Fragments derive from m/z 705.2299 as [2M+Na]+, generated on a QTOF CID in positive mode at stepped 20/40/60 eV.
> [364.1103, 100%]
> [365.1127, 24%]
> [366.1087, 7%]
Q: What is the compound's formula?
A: C18H19N3O2S
